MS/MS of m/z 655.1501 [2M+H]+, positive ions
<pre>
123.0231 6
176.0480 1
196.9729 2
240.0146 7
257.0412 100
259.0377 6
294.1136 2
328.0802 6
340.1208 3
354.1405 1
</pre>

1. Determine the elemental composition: C13H17N3O3S2
2. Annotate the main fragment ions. 257.0412 C10H13N2O2S2+, 240.0146 C10H10NO2S2+
3. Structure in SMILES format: s1cc(S(=O)(=O)NCCNC(=O)NCC)c2ccccc12
4. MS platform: Bruker timsTOF Pro 2
5. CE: 40 eV
6. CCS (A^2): 242.0
